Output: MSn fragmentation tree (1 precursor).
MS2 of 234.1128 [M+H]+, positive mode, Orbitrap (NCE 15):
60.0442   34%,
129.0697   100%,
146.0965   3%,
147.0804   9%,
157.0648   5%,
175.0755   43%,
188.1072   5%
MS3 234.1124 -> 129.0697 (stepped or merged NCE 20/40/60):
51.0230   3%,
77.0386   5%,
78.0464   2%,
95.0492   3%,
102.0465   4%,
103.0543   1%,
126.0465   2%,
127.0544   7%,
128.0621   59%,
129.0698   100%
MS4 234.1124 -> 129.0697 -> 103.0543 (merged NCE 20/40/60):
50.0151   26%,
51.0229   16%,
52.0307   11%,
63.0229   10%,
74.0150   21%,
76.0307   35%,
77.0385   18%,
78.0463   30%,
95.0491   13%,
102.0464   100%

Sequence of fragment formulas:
C13H16NO3+ -(C3H7NO3)-> C10H9+ -(C2H2)-> C8H7+
Q: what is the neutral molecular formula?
C13H15NO3
Structure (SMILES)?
O=C(C)NC1(C(=O)O)CCCc2ccccc21
